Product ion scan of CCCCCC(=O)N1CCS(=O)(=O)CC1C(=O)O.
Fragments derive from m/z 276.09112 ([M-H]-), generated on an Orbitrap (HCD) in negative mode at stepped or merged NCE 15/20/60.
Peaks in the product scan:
>30%: 140.10763
5-30%: 57.03405	97.06532	113.09665	232.10081
<5%: 276.09055
